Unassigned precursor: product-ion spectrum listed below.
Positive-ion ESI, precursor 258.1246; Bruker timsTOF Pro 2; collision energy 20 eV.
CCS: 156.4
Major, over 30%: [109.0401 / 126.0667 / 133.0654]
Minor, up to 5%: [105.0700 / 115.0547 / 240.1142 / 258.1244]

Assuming [M+H]+, subtracting the adduct gives 258.1246 - 1.0073 = 257.1173 Da for the neutral.
Tolerance 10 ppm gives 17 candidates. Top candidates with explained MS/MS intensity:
C11H16FN3O3 -1.0 ppm, 98%
C14H15N3O2 +3.5 ppm, 100%
C7H12FN9O +9.5 ppm, 99%
Top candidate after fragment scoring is C14H15N3O2 at +3.5 ppm with RDBE 9.
Taking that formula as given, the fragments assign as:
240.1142 C14H14N3O+, loss of water (H2O)
133.0654 C9H9O+, loss of C5H7N3O
126.0667 C5H8N3O+, loss of C9H8O
109.0401 C5H5N2O+, loss of C9H11NO
105.0700 C8H9+, loss of C6H7N3O2
Hence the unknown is C1(O)Cc2ccccc2C1NC(=O)c1ccn(C)n1, corresponding to C14H15N3O2.
